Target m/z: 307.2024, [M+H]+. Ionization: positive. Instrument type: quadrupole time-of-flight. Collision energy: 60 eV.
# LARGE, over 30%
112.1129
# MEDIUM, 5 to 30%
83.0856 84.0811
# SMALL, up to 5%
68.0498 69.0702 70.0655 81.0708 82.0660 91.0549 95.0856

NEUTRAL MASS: 306.1943
DIAGNOSTIC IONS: 84.0811 = tetrahydropyridinium (piperidine type)
FORMULA: C17H26N2O3
RDBE: 6
SMILES: COc1ccccc1OCCNC(=O)CN1CCCCC1C
